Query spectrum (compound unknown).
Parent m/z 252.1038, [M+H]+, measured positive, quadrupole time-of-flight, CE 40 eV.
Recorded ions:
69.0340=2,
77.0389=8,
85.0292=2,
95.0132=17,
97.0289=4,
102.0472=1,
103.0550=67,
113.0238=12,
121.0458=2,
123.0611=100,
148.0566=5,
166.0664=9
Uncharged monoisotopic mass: 251.0958. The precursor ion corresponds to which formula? C13H15FNO3+. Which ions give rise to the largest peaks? 123.0611 C8H8F+, 113.0238 C5H5O3+, 95.0132 C5H3O2+. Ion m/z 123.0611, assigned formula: C8H8F+. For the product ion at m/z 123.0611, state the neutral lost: C5H7NO3. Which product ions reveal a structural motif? 77.0389 = phenyl. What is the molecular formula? C13H14FNO3. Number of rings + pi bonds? 7. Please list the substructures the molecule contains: carboxylic acid, amide, benzene ring, aryl fluoride. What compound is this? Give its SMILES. O=C(O)C1(C(=O)NCCc2ccccc2F)CC1.
